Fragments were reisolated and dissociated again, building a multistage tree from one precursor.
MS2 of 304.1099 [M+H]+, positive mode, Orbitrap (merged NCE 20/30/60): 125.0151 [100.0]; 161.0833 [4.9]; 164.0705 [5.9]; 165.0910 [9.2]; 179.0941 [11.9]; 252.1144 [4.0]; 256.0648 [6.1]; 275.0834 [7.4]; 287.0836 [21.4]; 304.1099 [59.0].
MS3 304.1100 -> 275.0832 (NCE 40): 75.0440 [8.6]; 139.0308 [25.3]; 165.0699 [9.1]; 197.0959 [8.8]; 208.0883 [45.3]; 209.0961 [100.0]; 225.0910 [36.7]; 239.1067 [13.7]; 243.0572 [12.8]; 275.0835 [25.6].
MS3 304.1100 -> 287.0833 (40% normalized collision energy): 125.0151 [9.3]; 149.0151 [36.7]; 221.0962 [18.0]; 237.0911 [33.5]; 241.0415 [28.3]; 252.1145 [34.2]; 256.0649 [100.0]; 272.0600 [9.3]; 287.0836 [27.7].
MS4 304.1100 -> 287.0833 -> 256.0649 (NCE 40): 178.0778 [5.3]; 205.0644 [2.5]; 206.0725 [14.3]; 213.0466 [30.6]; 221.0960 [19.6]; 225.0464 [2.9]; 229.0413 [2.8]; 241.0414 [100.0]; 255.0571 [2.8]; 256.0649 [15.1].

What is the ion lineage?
C17H19ClNO2+ -(CH3N)-> C16H16ClO2+
C17H19ClNO2+ -(H3N)-> C17H16ClO2+ -(CH3O)-> C16H13ClO+
{"formula": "C17H18ClNO2", "smiles": "C1CNC(c2ccc(Cl)cc2)c2cc(OC)c(OC)cc21"}
